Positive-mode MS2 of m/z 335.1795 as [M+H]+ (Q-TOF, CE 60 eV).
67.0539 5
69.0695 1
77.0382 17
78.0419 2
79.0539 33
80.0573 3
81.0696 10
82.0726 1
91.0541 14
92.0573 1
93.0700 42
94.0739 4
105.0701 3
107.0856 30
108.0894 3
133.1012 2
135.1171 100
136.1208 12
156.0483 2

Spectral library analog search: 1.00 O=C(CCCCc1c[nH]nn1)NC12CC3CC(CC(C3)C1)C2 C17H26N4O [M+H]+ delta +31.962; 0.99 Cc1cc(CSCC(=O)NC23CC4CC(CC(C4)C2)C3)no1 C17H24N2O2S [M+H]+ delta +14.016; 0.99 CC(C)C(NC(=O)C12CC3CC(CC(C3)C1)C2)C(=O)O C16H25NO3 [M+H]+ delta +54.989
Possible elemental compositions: C18H26N2O2S (+2.2 ppm), C23H23FO (-3.2 ppm), C11H23FN8OS (+6.8 ppm); 39 CHNOPSFCl formulas within 10 ppm
Which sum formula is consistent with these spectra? C18H26N2O2S
What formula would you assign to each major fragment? 135.1171 C10H15+, 93.0700 C7H9+, 79.0539 C6H7+
Tentative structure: Cc1nc(SC(C)C(=O)NC23CC4CC(CC(C4)C2)C3)oc1C
